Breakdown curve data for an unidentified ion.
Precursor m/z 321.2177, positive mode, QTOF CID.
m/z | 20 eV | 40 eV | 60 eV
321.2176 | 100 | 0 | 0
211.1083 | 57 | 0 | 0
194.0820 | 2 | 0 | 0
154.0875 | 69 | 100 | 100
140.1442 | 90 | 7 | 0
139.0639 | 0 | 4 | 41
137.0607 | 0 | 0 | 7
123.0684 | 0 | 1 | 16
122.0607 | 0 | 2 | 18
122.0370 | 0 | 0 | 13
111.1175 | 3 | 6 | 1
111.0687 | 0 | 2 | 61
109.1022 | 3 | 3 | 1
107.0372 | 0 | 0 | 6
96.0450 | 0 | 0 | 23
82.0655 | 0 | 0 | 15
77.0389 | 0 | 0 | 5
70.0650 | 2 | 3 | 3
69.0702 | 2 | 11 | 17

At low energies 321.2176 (C18H29N2O3+) dominates the spectrum; 154.0875 (C8H12NO2+) does so at high energies.
Adduct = [M+H]+
Fragments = 211.1083 C10H15N2O3+, 154.0875 C8H12NO2+, 140.1442 C9H18N+, 139.0639 C7H9NO2+, 123.0684 C7H9NO+, 122.0607 C7H8NO+, 122.0370 C7H6O2+, 111.0687 C6H9NO+
Formula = C18H28N2O3
Smiles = COc1cc(NC(=O)CNC2CCC(C)C(C)C2)cc(OC)c1
